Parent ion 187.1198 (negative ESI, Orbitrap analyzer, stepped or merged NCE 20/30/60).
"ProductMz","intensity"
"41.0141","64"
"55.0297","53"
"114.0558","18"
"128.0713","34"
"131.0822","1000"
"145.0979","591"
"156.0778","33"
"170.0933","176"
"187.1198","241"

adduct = [M-H]-
formula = C7H16N4O2
precursor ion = C7H15N4O2-
fragments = 170.0933 C7H12N3O2-, 128.0713 C6H10NO2-, 55.0297 C2H3N2-, 41.0141 CHN2-
